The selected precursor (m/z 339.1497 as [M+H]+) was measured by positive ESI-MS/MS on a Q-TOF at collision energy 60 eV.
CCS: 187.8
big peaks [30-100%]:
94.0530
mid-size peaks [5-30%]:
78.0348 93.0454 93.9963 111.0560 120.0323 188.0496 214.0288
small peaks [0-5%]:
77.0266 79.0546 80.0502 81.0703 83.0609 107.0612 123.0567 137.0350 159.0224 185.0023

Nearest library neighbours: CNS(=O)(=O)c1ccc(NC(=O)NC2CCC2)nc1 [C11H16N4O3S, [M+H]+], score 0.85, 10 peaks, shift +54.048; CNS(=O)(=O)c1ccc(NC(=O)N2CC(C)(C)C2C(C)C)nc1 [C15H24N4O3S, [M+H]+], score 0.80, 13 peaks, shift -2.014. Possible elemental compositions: C15H22N4O3S (+3.4 ppm), C22H23ClO (-3.9 ppm), C19H24ClFO2 (-7.3 ppm), C10H22F4N4O2S (+7.3 ppm), C20H22N2OS (-8.5 ppm); 50 CHNOPSFCl formulas within 10 ppm. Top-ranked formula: C15H22N4O3S. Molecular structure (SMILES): CNS(=O)(=O)c1ccc(NC(=O)NCC2(C3CC3)CCC2)nc1. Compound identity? 3-[(1-cyclopropylcyclobutyl)methyl]-1-[5-(methylsulfamoyl)pyridin-2-yl]urea.
